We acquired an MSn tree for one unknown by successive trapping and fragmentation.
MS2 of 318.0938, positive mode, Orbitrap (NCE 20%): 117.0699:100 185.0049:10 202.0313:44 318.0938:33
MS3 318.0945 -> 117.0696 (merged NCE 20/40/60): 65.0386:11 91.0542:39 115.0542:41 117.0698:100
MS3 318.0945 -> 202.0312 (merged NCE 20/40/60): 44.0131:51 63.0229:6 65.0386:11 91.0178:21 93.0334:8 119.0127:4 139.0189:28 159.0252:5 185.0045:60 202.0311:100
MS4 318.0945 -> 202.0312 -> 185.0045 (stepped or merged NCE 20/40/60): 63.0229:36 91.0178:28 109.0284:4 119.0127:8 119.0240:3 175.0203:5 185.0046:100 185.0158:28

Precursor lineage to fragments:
C17H14F2NO3+ -(C8H5F2NO3)-> C9H9+
C17H14F2NO3+ -(C9H8)-> C8H6F2NO3+ -(H3N)-> C8H3F2O3+
1. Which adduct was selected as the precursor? [M+H]+
2. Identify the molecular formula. C17H13F2NO3
3. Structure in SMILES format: O=C(NC1Cc2ccccc2C1)c1ccc2c(c1)OC(F)(F)O2
